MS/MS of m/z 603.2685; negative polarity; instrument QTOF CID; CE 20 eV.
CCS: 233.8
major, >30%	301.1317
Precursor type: [2M-H]-
Identify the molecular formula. C15H18N4O3
Molecular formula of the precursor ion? C30H35N8O6-
What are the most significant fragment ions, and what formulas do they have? 301.1317 C15H17N4O3-
